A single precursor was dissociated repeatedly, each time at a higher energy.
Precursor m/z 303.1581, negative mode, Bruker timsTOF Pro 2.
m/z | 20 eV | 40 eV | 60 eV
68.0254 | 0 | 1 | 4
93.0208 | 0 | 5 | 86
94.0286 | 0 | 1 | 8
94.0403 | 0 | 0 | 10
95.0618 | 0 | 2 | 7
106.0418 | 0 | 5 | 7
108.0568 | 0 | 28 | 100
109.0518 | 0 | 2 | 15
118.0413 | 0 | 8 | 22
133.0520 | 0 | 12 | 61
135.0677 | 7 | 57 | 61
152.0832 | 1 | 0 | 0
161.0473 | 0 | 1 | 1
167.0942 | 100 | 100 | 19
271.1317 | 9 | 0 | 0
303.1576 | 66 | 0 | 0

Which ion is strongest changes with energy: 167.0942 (C7H11N4O-) at the low end, 108.0568 (C5H6N3-) at the high end.
Q: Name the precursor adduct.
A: [M-H]-
Q: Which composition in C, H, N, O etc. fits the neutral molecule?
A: C14H20N6O2
Q: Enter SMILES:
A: COC1CC(c2ncn[nH]2)N(C(=O)Cn2nc(C)cc2C)C1
